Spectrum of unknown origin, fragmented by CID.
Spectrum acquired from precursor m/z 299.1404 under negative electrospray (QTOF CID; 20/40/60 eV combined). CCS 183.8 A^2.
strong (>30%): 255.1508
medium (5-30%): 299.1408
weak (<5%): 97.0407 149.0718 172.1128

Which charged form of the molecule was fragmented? [M-H]-
Precursor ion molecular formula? C17H19N2O3-
Fragment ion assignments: 255.1508 C16H19N2O-
Top-ranked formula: C17H20N2O3
RDBE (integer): 9
Detected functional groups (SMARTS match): carboxylic acid, tertiary amine, benzene ring, pyrrolidine
Structure, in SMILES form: c1cc(C)cc(C2CCCN2Cc2nc(C(=O)O)co2)c1C
